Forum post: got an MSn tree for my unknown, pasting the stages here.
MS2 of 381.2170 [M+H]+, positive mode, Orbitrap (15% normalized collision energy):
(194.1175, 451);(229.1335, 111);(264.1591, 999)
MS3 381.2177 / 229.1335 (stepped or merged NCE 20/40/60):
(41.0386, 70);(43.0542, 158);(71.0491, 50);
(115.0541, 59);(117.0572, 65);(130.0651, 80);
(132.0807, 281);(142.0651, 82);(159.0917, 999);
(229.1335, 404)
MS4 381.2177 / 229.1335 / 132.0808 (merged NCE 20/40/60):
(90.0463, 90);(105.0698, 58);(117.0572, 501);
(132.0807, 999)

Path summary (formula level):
C23H29N2O3+, minus C9H12O2 gives C14H17N2O+, minus C5H7NO gives C9H10N+
So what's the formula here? C23H28N2O3
Annotation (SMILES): CCOc1ccc(C(CNC(=O)C(C)C)c2c[nH]c3ccccc23)cc1OC
